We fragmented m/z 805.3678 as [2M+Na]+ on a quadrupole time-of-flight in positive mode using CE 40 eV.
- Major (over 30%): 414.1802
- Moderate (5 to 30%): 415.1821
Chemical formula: C23H25N3O3.
